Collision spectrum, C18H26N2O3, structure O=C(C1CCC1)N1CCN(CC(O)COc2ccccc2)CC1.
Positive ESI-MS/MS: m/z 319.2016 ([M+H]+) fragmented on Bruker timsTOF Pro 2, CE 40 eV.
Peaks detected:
# over 30%
99.0920 [C5H11N2+]; 125.1078 [C7H13N2+]; 237.1600 [C13H21N2O2+]
# 5 to 30%
70.0650 [C4H8N+]; 84.0679 [C4H8N2+]; 100.0758 [C5H10NO+]; 105.0701 [C8H9+]; 124.0761 [C7H10NO+]; 126.0918 [C7H12NO+]; 133.0652 [C9H9O+]; 143.1185 [C7H15N2O+]; 152.1072 [C9H14NO+]; 194.1180 [C11H16NO2+]; 219.1487 [C13H19N2O+]; 248.1275 [C14H18NO3+]; 276.1594 [C16H22NO3+]
